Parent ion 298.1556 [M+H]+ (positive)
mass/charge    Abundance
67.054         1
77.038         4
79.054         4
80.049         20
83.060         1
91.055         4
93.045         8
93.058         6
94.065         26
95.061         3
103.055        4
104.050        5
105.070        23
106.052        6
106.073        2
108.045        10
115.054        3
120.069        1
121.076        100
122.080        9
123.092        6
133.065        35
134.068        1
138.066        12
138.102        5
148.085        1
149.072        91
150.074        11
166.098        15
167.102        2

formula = C17H19N3O2
smiles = c1cccc2c1CC(O)C2NC(=O)c1cn(C)nc1C1CC1
instrument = Bruker timsTOF Pro 2
collision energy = 40 eV
ccs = 168.7
